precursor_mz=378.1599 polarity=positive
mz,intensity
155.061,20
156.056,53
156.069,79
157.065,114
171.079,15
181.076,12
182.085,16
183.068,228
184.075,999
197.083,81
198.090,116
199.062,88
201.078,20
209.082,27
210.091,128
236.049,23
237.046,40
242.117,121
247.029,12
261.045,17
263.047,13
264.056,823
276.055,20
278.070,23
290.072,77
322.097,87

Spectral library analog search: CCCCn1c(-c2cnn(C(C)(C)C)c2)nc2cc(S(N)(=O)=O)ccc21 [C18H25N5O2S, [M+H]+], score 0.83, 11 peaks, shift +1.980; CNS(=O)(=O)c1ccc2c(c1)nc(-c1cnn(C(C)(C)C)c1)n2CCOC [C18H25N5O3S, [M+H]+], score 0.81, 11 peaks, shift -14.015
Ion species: [M+H]+
Which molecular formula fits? C17H23N5O3S
What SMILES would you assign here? COCCn1c(-c2cnn(C(C)(C)C)c2)nc2cc(S(N)(=O)=O)ccc21
Instrument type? Bruker timsTOF Pro 2
Collision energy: 60 eV
Collision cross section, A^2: 197.1
